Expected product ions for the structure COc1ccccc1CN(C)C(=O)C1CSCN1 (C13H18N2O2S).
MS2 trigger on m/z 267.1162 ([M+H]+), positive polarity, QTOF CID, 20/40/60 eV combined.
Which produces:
dominant (over 30%): 121.066 [C8H9O+] 91.055 [C7H7+]. intermediate (5 to 30%): 93.071 [C7H9+] 65.039 [C5H5+]. minor (up to 5%): 267.117 [C13H19N2O2S+] 77.039 [C6H5+].
Collision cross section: 156.8
